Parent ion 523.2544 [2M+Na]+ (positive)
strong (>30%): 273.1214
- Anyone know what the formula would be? C13H18N2O3
- Unsaturation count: 6
- Instrument: Bruker timsTOF Pro 2
- Which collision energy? stepped 20/40/60 eV
- CCS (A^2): 241.7
